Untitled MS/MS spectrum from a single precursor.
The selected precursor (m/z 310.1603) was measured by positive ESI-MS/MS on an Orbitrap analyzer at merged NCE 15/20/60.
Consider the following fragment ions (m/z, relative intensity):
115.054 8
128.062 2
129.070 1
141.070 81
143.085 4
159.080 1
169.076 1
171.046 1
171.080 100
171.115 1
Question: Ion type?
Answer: [M+H]+
Question: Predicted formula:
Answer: C20H20FNO
Question: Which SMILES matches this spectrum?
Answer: c1cccc(CCNCc2c(OC)ccc3ccccc23)c1F
